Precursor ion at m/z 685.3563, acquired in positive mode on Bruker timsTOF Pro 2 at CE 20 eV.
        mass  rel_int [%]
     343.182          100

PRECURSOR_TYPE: [2M+H]+. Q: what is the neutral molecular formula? C20H23FN2O2. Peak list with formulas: 343.182 C20H24FN2O2+.
